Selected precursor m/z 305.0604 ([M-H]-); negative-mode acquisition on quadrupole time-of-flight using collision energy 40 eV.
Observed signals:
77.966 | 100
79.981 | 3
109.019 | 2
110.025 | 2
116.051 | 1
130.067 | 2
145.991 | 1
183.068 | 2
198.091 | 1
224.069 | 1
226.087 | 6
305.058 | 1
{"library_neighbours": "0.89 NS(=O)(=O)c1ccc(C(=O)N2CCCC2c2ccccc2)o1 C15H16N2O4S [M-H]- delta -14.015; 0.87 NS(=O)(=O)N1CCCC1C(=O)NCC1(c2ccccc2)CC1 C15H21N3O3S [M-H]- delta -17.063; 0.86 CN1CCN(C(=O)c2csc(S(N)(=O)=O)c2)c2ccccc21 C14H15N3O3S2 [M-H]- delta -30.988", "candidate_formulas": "C14H14N2O4S (+0.8 ppm), C12H16F2N2OS2 (+1.5 ppm), C7H20ClN4O3PS (-1.8 ppm), C13H19ClO4S (-5.2 ppm), C14H11FN2O5 (+8.1 ppm); 71 CHNOPSFCl formulas within 10 ppm", "formula": "C14H14N2O4S", "precursor_ion": "C14H13N2O4S-", "fragments": "226.087 C14H12NO2-, 77.966 NO2S-", "groups": "amide; sulfonamide; benzene ring; furan", "smiles": "NS(=O)(=O)c1ccc(C(=O)N2CCc3ccccc3C2)o1"}
